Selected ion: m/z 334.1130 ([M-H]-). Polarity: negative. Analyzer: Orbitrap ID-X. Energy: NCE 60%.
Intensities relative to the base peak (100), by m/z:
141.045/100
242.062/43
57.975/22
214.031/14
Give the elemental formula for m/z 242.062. C12H10N4S-
Identify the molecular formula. C18H17N5S
Groups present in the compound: thioether, benzene ring, pyridine, indole
Structure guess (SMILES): CCn1c(SCc2cccnc2)nnc1-c1c[nH]c2ccccc12
